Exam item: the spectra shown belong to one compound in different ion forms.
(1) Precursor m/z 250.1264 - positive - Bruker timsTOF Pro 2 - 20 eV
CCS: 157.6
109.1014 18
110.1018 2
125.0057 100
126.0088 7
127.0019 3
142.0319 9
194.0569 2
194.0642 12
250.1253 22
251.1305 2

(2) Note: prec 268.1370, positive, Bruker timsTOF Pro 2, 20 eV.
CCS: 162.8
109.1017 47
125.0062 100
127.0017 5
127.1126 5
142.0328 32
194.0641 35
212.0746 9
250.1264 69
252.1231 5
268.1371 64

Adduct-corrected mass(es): 267.1297 from 250.1264 as [M+H-H2O]+, 267.1297 from 268.1370 as [M+H]+.
Question: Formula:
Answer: C14H21NO2S
Question: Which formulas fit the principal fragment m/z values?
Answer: from the [M+H]+ precursor, 250.1264 C14H20NOS+, 194.0641 C10H12NOS+, 142.0328 C6H8NOS+, 125.0062 C6H5OS+, 109.1017 C8H13+
Question: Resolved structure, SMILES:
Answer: C(=O)(NC1CC(C)(C)OC1(C)C)c1ccc(C)s1
